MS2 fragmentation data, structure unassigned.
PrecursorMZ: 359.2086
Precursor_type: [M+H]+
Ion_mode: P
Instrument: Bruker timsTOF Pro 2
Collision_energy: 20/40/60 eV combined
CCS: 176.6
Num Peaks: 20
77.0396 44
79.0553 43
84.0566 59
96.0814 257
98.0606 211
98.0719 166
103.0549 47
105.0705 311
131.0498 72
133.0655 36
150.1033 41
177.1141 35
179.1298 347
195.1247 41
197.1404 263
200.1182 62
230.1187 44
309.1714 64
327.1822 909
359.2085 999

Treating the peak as [M+H]+ leaves a neutral of 359.2086 - 1.0073 = 358.2013 Da.
Candidates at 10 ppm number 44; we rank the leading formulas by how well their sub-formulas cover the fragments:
C19H26N4O3 +2.3 ppm, 93%
C13H27N8O2P +5.2 ppm, 93%
C16H27FN4O4 -0.9 ppm, 92%
Coverage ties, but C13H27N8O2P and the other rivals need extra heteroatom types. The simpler C19H26N4O3 is right (+2.3 ppm; RDBE 9).
How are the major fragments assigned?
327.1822 C18H23N4O2+, loss of methanol (CH4O)
309.1714 C18H21N4O+, loss of CH6O2
197.1404 C9H17N4O+, loss of C10H10O2
179.1298 C9H15N4+, loss of C10H12O3
131.0498 C9H7O+, loss of C10H20N4O2
105.0705 C8H9+, loss of C11H18N4O3
98.0719 C4H8N3+, loss of C15H19NO3
98.0606 C5H8NO+, loss of C14H19N3O2
96.0814 C6H10N+, loss of C13H17N3O3
Annotated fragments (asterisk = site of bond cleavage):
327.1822 *Cc1cccc(CC(=O)N2CCCC(O)(Cc3nncn3C)C2)c1
309.1714 *Cc1cccc(CC(=O)N2CCCC(*)(Cc3nncn3C)C2)c1
197.1404 *N1CCCC(O)(Cc2nncn2C)C1
179.1298 *N1CCCC(*)(Cc2nncn2C)C1
Confirmed: COCc1cccc(CC(=O)N2CCCC(O)(Cc3nncn3C)C2)c1 (C19H26N4O3).
